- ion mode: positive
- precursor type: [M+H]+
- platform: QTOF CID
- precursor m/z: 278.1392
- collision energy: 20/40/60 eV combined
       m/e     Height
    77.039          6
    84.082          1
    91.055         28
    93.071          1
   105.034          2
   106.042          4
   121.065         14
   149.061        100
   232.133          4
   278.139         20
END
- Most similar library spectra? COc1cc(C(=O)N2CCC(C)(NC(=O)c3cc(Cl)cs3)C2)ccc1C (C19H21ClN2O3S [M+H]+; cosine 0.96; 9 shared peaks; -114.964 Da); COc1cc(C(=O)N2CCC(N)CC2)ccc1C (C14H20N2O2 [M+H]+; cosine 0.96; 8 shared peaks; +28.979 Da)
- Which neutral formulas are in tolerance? C8H19N7O2S (-0.6 ppm), C15H19NO4 (+1.9 ppm), C13H21F2NOS (+2.6 ppm), C13H24FNS2 (-5.4 ppm), C6H18F3N7S (+8.2 ppm); 15 CHNOPSFCl formulas within 10 ppm
- Elemental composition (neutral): C15H19NO4
- Elemental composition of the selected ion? C15H20NO4+
- Write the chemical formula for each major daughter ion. 149.061 C9H9O2+, 121.065 C8H9O+, 91.055 C7H7+
- Predicted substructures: carboxylic acid, amide, methoxy, benzene ring, pyrrolidine
- Report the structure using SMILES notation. COc1cc(C(=O)N2CCC(C)(C(=O)O)C2)ccc1C
